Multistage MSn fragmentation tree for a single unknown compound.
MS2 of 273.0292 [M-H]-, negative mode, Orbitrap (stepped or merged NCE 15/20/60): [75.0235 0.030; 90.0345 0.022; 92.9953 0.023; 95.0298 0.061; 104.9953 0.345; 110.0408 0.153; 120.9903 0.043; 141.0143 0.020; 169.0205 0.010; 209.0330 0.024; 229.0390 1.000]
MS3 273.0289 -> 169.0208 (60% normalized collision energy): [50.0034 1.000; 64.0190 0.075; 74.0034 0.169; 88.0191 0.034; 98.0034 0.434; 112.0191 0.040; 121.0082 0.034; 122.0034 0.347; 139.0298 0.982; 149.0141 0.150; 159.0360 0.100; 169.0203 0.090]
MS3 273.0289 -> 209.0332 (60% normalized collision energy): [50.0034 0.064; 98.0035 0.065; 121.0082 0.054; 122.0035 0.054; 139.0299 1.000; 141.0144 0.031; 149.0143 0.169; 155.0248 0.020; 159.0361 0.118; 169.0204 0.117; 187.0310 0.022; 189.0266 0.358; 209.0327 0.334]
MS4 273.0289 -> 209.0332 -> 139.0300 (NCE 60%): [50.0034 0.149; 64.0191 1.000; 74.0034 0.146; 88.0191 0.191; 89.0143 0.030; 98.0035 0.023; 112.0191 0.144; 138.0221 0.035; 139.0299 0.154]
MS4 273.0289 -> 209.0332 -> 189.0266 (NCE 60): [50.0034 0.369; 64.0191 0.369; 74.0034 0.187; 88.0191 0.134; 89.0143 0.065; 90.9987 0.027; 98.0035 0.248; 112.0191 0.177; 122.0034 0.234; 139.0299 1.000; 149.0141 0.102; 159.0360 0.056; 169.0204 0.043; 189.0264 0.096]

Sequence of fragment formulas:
C11H5F4N2O2- -(CH3F3O2)-> C10H2FN2-
C11H5F4N2O2- -(CHFO2)-> C10H4F3N2- -(CHF3)-> C9H3N2-
C11H5F4N2O2- -(CHFO2)-> C10H4F3N2- -(FH)-> C10H3F2N2-
Composition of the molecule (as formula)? C11H6F4N2O2
Output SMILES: O=C(O)c1cnn(-c2ccccc2F)c1C(F)(F)F
